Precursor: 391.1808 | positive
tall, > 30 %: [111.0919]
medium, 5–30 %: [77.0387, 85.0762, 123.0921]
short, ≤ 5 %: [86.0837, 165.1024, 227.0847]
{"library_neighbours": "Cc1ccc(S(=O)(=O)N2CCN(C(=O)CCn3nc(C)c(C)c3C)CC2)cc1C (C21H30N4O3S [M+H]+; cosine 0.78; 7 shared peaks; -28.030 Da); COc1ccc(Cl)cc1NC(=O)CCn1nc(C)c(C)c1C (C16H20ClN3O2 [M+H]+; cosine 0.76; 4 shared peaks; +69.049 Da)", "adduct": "[M+H]+", "candidate_formulas": "C14H29F2N2O6P (+1.0 ppm), C11H28ClFN8O2S (+1.7 ppm), C19H26N4O3S (+2.5 ppm), C20H29ClF2O3 (-9.8 ppm); 106 CHNOPSFCl formulas within 10 ppm", "formula": "C19H26N4O3S", "fragments": "227.0847 C10H15N2O2S+; 165.1024 C9H13N2O+; 123.0921 C7H11N2+; 111.0919 C6H11N2+; 86.0837 C4H10N2+; 85.0762 C4H9N2+; 77.0387 C6H5+", "name": "1-[4-(benzenesulfonyl)piperazin-1-yl]-3-(3,4,5-trimethyl-1H-pyrazol-1-yl)propan-1-one", "smiles": "Cc1nn(CCC(=O)N2CCN(S(=O)(=O)c3ccccc3)CC2)c(C)c1C", "instrument": "Bruker timsTOF Pro 2", "collision_energy": "60 eV", "ccs": "184.7"}
